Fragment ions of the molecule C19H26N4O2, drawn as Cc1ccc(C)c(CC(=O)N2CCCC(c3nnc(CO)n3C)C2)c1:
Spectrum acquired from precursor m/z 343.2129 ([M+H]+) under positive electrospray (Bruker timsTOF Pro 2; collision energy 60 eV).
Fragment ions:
91.0548 | 150; 110.0717 | 44; 117.0706 | 52; 119.0860 | 565; 122.0717 | 73; 127.0745 | 49; 128.0822 | 60; 138.1031 | 54; 140.0826 | 144; 150.1036 | 49; 168.1135 | 1000; 180.1137 | 60
Ion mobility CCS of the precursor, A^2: 179.6
